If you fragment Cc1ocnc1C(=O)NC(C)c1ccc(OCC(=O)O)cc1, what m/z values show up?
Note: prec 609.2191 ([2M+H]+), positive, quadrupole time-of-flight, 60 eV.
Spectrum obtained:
105.0695 6 C8H9+
110.0244 16 C5H4NO2+
121.0636 17 C8H9O+
128.0520 6
133.0643 15 C9H9O+
147.0653 13
153.0658 4 C7H9N2O2+
179.0702 100 C10H11O3+
Collision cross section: 225.8
